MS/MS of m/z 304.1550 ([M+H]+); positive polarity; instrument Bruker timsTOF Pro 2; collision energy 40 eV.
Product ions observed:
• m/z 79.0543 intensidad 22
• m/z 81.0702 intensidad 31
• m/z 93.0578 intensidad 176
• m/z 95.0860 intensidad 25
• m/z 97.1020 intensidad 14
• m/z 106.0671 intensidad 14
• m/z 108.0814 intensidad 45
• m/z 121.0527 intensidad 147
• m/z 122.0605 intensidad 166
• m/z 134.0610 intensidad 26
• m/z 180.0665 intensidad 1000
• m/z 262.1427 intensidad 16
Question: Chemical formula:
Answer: C17H21NO4
Question: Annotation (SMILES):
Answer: Cc1cc(OCC(=O)O)ccc1NC(=O)CC1=CCCCC1
